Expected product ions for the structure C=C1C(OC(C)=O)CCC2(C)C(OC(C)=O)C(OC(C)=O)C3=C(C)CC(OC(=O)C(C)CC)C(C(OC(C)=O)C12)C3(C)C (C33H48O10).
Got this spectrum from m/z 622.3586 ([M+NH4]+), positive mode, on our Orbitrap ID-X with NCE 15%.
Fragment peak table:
622.3600:61 443.2437:549 401.2338:105 383.2228:762 341.2117:193 323.2016:457 281.1908:857 263.1799:999 253.1956:66 161.0963:381 133.1014:165 119.0858:63
